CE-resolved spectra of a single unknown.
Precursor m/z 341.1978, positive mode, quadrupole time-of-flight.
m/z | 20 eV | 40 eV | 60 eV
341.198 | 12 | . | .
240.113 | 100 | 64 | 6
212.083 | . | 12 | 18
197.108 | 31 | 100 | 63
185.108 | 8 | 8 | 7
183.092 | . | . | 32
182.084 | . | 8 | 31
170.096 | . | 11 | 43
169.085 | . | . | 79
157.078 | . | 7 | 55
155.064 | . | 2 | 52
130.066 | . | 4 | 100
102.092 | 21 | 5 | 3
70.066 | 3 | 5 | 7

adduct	[M+H]+
fragments	240.113 C14H14N3O+; 212.083 C12H10N3O+; 197.108 C13H13N2+; 183.092 C12H11N2+; 182.084 C12H10N2+; 157.078 C10H9N2+; 102.092 C5H12NO+
formula	C19H24N4O2
name	1-{[4-(3-cyclopropyl-1H-pyrazol-1-yl)phenyl]methyl}-3-[1-(methoxymethyl)cyclopropyl]urea
smiles	COCC1(NC(=O)NCc2ccc(-n3ccc(C4CC4)n3)cc2)CC1
